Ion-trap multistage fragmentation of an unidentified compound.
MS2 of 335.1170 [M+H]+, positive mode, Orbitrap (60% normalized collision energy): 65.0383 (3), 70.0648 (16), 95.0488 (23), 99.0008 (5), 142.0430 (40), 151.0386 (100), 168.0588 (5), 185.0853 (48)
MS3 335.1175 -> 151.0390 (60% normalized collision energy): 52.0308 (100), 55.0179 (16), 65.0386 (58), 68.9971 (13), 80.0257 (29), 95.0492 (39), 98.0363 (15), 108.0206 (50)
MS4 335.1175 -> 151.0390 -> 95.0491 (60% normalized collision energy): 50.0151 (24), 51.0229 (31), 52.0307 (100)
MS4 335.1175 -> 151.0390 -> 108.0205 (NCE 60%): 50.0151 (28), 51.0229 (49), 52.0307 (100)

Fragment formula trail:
C15H19N4O3S+ -(C7H12N4S)-> C8H7O3+ -(C2O2)-> C6H7O+
C15H19N4O3S+ -(C7H12N4S)-> C8H7O3+ -(C2H3O)-> C6H4O2+
Determine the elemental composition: C15H18N4O3S. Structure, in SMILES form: COc1ccc(C(=O)N2CCN(c3nnc(C)s3)CC2)c(O)c1.
